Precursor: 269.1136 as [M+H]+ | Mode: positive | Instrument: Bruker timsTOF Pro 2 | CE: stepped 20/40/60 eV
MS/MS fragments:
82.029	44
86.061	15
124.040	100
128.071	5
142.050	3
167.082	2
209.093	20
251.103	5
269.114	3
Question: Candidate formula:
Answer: C12H16N2O5
Question: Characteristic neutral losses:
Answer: H2O (water) to 251.103, C2H4O2 (acetic acid) to 209.093
Question: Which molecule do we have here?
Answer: 2-[4-(3,5-dimethyl-1,2-oxazole-4-carbonyl)morpholin-3-yl]acetic acid
Question: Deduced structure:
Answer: Cc1noc(C)c1C(=O)N1CCOCC1CC(=O)O
